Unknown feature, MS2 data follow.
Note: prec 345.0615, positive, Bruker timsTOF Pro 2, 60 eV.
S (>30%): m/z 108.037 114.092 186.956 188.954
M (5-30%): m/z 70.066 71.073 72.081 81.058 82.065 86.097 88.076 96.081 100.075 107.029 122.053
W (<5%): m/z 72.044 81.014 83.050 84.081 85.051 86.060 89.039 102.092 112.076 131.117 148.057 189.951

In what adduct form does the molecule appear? [M+H]+. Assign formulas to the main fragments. 186.956 C7H5BrF+, 114.092 C6H12NO+, 108.037 C7H5F+, 107.029 C7H4F+, 88.076 C4H10NO+, 86.097 C5H12N+, 72.081 C4H10N+, 70.066 C4H8N+. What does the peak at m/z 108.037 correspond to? C7H5F+. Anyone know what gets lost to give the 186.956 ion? C7H14N2O2. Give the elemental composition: C14H18BrFN2O2. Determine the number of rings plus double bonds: 6. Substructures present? amide; tertiary amine; benzene ring; morpholine; aryl fluoride; aryl bromide. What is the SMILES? C1COC(CNC(=O)Cc2ccc(F)c(Br)c2)CN1C.
